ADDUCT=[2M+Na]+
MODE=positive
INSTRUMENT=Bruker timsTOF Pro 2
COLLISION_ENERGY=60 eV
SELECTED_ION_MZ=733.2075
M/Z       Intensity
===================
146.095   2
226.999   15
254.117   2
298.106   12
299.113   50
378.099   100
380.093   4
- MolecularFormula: C16H21NO6S
- Assign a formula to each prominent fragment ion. 378.099 C16H21NNaO6S+; 298.106 C15H17NNaO4+
- Can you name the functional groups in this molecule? carboxylic acid; amide; sulfone; pyrrolidine; furan
- Can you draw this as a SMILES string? CS(=O)(=O)Cc1ccc(C(=O)N2C(C(=O)O)CC3CCCCC32)o1
